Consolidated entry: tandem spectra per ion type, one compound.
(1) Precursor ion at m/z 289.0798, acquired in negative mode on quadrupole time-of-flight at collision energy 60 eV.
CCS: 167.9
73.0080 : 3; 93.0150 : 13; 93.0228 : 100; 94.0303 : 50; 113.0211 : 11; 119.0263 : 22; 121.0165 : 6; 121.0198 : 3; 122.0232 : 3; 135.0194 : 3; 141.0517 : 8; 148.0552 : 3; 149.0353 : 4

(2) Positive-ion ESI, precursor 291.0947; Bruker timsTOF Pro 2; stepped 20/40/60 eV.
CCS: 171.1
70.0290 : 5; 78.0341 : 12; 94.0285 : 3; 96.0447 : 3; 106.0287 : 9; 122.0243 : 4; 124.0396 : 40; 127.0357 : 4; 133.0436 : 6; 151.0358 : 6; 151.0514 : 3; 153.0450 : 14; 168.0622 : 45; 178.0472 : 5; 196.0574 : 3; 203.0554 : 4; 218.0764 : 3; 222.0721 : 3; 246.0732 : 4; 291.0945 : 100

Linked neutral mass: 290.0871 from 289.0798 as [M-H]-, 290.0874 from 291.0947 as [M+H]+
FORMULA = C15H12F2N2O2
FRAGMENTS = from the [M+H]+ precursor, 168.0622 C9H8F2N+; 151.0358 C9H5F2+; 124.0396 C6H6NO2+; 106.0287 C6H4NO+; 78.0341 C5H4N+
SMILES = O=C(c1ccc(O)nc1)N1CCc2c(F)ccc(F)c2C1
